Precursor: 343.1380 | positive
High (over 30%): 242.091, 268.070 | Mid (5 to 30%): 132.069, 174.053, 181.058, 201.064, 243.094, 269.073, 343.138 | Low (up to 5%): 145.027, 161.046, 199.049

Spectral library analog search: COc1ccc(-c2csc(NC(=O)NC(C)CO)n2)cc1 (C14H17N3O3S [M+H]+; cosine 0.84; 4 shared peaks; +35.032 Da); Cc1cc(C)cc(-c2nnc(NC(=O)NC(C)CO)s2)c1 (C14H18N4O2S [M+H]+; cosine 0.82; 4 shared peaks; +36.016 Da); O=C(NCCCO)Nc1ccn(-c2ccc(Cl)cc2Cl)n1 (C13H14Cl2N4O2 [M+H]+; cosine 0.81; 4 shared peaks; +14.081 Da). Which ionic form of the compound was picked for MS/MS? [M+H]+. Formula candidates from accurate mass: C15H17F3N4O2 (+1.1 ppm), C18H16F2N4O (+4.4 ppm), C9H19F5N4O4 (-5.6 ppm), C10H15F5N8 (-9.5 ppm), C18H14N8 (-10.0 ppm); 69 CHNOPSFCl formulas within 10 ppm. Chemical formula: C15H17F3N4O2. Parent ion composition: C15H18F3N4O2+. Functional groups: alcohol, urea, benzene ring, pyrazole, trifluoromethyl. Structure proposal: Cc1cc(NC(=O)NC(C)CO)n(-c2cccc(C(F)(F)F)c2)n1. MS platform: Bruker timsTOF Pro 2. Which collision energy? stepped 20/40/60 eV. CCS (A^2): 175.5.
